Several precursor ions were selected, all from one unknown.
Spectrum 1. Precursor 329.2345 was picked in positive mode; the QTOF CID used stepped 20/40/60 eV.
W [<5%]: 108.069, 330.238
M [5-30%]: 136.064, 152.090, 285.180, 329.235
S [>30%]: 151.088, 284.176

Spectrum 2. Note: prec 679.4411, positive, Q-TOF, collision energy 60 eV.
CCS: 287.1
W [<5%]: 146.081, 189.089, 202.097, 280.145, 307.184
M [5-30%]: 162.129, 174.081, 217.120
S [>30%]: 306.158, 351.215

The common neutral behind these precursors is 328.2272 from 329.2345 as [M+H]+; 328.2259 from 679.4411 as [2M+Na]+.
- Top-ranked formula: C19H28N4O
- Propose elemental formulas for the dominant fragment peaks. from the [2M+Na]+ precursor, 351.215 C19H28N4NaO+, 306.158 C17H21N3NaO+, 162.129 C11H16N+, 146.081 C7H11N2Na+
- Which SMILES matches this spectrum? CC(C)c1cc(C(=O)NC(C)C(c2ccccc2)N(C)C)nn1C
